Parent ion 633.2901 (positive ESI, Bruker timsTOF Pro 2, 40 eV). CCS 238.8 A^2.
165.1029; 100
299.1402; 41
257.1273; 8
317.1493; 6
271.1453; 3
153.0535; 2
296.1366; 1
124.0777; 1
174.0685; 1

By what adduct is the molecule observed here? [2M+H]+. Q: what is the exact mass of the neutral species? 316.1423. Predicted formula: C17H20N2O4. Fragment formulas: 317.1493 C17H21N2O4+, 299.1402 C17H19N2O3+, 271.1453 C16H19N2O2+, 257.1273 C15H17N2O2+, 165.1029 C9H13N2O+. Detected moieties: carboxylic acid; amide; benzene ring. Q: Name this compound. 6-[(3-acetamido-4-methylphenyl)carbamoyl]cyclohex-3-ene-1-carboxylic acid. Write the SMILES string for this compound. CC(=O)Nc1cc(NC(=O)C2CC=CCC2C(=O)O)ccc1C.
